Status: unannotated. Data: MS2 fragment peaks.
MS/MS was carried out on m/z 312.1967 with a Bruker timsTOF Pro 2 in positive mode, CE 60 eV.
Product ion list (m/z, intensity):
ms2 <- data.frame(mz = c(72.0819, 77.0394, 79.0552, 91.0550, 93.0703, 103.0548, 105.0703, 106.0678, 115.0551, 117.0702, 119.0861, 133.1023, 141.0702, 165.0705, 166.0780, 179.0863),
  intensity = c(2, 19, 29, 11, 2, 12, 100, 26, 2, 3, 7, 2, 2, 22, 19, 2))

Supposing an [M+H]+ ion, M works out to 312.1967 - 1.0073 = 311.1894 Da.
20 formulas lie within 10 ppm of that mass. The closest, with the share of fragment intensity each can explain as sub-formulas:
C20H25NO2 +2.9 ppm, 89%
C13H22FN7O +7.8 ppm, 80%
C15H23F2N5 -8.8 ppm, 79%
Most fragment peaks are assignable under C20H25NO2, so it is kept (+2.9 ppm, RDBE 9).
With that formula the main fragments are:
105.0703 C8H9+, loss of C12H17NO2
103.0548 C8H7+, loss of C12H19NO2
91.0550 C7H7+, loss of C13H19NO2; benzyl/tropylium
79.0552 C6H7+, loss of C14H19NO2
77.0394 C6H5+, loss of C14H21NO2; phenyl
These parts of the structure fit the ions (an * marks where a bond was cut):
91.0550 *c1cccc(C)c1
79.0552 *c1ccccc1
77.0394 *c1ccccc1
The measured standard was 2-methoxy-N-[2-methyl-2-(3-methylphenyl)propyl]-2-phenylacetamide (C20H25NO2), SMILES COC(C(=O)NCC(C)(C)c1cccc(C)c1)c1ccccc1.
Remember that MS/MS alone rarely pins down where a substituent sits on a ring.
